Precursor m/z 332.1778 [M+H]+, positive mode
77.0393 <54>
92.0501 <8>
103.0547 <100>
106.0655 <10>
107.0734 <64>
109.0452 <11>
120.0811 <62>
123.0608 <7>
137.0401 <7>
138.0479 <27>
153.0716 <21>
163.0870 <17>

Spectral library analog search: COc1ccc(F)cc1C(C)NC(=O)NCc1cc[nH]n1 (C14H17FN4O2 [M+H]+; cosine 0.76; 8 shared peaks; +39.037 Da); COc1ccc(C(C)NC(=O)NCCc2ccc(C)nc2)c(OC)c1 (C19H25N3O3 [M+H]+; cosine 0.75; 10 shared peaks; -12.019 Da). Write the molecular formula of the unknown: C18H22FN3O2. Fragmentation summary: 163.0870 C9H11N2O+; 153.0716 C9H10FO+; 123.0608 C8H8F+; 120.0811 C8H10N+; 109.0452 C7H6F+; 107.0734 C7H9N+; 106.0655 C7H8N+; 103.0547 C8H7+. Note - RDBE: 9. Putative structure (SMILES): n1cc(CCNC(=O)NC(C)c2c(F)cccc2OC)ccc1C. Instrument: Bruker timsTOF Pro 2. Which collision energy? 60 eV. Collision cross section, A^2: 169.3.
